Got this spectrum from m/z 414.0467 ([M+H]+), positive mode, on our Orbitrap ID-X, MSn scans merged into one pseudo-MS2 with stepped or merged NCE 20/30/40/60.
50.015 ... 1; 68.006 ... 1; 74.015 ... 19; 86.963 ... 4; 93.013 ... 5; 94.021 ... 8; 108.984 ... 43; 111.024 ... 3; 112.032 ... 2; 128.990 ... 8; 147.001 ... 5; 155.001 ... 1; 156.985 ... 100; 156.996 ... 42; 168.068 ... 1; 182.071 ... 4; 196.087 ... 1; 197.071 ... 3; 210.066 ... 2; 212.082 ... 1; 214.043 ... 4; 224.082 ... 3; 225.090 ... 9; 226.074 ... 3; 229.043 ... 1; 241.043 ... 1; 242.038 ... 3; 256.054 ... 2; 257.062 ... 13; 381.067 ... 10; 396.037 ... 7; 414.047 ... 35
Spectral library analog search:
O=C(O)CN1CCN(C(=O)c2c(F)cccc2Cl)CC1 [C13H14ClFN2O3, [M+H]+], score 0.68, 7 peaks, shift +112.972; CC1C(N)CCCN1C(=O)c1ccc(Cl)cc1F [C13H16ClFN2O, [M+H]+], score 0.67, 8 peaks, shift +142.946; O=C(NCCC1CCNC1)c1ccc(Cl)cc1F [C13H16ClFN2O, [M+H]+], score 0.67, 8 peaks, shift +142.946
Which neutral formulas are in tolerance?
C21H5F6N3 (+1.6 ppm), C20H13ClFN3O2S (-1.6 ppm), C11H13ClFN5O9 (+2.0 ppm), C17H13F2NO7S (+3.3 ppm); 120 CHNOPSFCl formulas within 5 ppm
Proposed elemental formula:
C20H13ClFN3O2S
Inferred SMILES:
CN1C(=O)c2cccnc2Sc2cc(NC(=O)c3c(F)cccc3Cl)ccc21
Any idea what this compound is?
2-chloro-6-fluoro-N-(6-methyl-5-oxo-5,6-dihydropyrido[2,3-b][1,5]benzothiazepin-9-yl)benzamide
